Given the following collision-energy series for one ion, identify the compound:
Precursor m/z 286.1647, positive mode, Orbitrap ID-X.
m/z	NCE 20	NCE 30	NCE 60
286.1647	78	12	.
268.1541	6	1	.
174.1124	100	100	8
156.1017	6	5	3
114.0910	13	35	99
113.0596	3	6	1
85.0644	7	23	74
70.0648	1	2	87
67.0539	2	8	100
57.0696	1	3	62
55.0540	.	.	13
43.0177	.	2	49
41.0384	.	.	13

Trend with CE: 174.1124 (C8H16NO3+) dominant early, 67.0539 (C5H7+) dominant late.
ADDUCT: [M+H]+
FORMULA: C14H23NO5
SMILES: O=C(O)CCN(CC1CCCO1)C(=O)C1CCCOC1
